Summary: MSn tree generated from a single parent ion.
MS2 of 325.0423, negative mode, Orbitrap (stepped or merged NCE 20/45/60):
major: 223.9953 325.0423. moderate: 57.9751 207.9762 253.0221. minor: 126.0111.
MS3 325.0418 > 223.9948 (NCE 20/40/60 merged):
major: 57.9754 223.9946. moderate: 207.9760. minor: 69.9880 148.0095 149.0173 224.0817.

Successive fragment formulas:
C12H13N4O3S2- -(C4H7NO2)-> C8H6N3OS2-
Ion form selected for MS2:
[M-H]-
Which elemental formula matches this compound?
C12H14N4O3S2
Which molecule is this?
ethyl 3-amino-4-oxo-2-thioxo-1,3,4,5,6,8-hexahydropyrido[4',3':4,5]thieno[2,3-d]pyrimidine-7(2H)-carboxylate
SMILES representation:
C(=O)(OCC)N1CCc2c(sc3[nH]c(=S)n(N)c(=O)c23)C1
